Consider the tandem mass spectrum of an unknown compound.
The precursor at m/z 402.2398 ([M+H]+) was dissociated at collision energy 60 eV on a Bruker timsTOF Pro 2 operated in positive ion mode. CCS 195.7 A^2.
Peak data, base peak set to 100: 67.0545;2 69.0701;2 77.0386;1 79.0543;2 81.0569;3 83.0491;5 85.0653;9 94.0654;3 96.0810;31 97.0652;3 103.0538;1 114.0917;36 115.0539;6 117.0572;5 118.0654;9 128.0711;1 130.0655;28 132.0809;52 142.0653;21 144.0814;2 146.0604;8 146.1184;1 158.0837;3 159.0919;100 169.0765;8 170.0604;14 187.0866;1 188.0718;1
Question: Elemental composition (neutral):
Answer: C22H31N3O4
Question: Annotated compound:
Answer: N-{1-[4-(hydroxymethyl)-4-methoxypiperidin-1-yl]-3-(1H-indol-3-yl)-1-oxopropan-2-yl}-2-methylpropanamide
Question: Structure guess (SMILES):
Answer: C1CN(C(=O)C(Cc2c[nH]c3ccccc23)NC(=O)C(C)C)CCC1(CO)OC
